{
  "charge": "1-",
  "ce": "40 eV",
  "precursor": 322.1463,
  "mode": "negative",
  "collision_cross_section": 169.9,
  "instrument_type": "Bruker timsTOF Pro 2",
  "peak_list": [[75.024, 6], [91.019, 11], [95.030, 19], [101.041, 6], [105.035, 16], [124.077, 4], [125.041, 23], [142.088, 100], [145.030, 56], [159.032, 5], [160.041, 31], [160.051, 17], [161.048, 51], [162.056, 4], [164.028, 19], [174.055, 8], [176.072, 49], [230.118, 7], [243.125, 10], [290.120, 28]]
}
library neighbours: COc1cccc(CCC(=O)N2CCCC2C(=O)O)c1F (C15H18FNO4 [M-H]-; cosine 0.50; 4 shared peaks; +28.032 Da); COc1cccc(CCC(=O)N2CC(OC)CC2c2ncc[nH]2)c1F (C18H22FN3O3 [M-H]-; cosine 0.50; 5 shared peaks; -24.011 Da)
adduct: [M-H]-
neutral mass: 323.1533
formula: C17H22FNO4
groups: carboxylic acid; amide; methoxy; benzene ring; piperidine; aryl fluoride
smiles: COc1cccc(CCC(=O)N2CCC(CC(=O)O)CC2)c1F
